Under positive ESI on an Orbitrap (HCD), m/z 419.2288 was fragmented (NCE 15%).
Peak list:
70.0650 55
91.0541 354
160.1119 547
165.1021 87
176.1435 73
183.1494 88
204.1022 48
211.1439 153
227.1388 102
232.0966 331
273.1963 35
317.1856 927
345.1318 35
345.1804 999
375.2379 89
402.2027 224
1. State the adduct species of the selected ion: [M+H]+
2. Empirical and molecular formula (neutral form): C21H30N4O5
3. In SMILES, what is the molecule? CC(C)CC(NC(=O)C1CCCN1C(=O)OCc1ccccc1)C(=O)NCC(N)=O
4. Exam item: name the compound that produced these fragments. Z-Pro-leu-gly-NH2
